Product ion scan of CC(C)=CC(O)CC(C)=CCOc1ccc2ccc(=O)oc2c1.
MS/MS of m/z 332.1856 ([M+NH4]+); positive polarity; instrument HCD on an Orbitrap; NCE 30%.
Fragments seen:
(85.0644) 2
(93.0696) 7
(107.0854) 7
(135.1168) 6
(152.0340) 4
(163.0390) 100
(163.1483) 5
(187.0394) 3
(229.0864) 3
